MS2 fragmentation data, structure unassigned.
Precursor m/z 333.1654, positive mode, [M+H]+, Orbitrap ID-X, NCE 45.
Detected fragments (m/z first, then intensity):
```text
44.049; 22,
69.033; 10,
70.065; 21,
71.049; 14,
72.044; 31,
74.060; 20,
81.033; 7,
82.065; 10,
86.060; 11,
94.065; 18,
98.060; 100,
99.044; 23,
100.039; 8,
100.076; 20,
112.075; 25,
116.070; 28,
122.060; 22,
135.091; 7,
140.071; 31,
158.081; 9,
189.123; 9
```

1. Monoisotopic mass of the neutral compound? 332.1584
2. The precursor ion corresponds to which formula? C14H25N2O7+
3. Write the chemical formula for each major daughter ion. 140.071 C7H10NO2+, 98.060 C5H8NO+, 72.044 C3H6NO+
4. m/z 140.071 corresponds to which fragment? C7H10NO2+
5. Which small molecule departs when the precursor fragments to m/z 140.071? C7H15NO5
6. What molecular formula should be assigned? C14H24N2O7
7. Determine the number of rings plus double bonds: 4
8. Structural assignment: N(C)C1C(O)C(NC)C(O)C2OC3OC(C)CC(=O)C3(O)OC12
9. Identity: Spectinomycin
10. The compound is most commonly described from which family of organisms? Streptomycetaceae
